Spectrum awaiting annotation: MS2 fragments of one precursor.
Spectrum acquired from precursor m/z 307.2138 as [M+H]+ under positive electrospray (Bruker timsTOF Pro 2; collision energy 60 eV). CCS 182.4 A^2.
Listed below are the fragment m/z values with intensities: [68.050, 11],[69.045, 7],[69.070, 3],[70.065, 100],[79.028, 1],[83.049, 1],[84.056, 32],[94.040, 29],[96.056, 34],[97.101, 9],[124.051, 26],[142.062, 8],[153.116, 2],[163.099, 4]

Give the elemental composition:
C16H26N4O2
What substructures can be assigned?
amide; secondary amine; pyrrolidine; pyrazole
2D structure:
CC1CCCCC1OCC(=O)Nc1ccn(C2CCNC2)n1
